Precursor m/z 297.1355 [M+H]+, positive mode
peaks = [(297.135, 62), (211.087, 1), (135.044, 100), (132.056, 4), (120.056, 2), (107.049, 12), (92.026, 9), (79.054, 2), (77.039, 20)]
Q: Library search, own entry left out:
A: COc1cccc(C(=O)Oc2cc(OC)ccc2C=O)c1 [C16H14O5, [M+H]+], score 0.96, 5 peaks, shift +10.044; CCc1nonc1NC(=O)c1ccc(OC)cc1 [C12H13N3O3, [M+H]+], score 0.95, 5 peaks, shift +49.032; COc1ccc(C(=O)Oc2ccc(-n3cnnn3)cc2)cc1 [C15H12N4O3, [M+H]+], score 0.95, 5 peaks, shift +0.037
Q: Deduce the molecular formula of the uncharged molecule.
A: C16H16N4O2
Q: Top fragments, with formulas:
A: 135.044 C8H7O2+, 107.049 C7H7O+, 77.039 C6H5+
Q: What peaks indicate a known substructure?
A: 135.044 = methylenedioxybenzyl or methoxybenzoyl, 77.039 = phenyl
Q: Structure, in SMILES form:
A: COc1ccc(C(=O)N(C)Cc2nnc3ccccn23)cc1
Q: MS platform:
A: Bruker timsTOF Pro 2
Q: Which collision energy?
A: 20/40/60 eV combined
Q: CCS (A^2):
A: 172.3
